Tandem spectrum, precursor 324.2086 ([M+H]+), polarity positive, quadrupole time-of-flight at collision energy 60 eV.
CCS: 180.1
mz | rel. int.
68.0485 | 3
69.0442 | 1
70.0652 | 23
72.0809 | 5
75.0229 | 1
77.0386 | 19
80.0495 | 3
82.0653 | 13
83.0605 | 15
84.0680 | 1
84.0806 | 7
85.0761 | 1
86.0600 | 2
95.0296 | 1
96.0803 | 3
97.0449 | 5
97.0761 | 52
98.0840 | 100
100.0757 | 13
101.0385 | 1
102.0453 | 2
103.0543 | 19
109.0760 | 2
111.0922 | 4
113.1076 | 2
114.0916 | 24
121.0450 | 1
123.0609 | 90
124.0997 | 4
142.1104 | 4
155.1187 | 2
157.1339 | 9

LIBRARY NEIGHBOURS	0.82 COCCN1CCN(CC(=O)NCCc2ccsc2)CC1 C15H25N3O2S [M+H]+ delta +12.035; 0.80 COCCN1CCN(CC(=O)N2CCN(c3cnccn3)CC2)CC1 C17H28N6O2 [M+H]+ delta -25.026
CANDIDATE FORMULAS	C19H30ClNO (-0.8 ppm), C17H26FN3O2 (+1.3 ppm), C12H29N5O3S (+6.8 ppm); 16 CHNOPSFCl formulas within 10 ppm
FORMULA	C17H26FN3O2
PRECURSOR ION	C17H27FN3O2+
SMILES	Cc1cc(CNC(=O)CN2CCN(CC(C)O)CC2)ccc1F
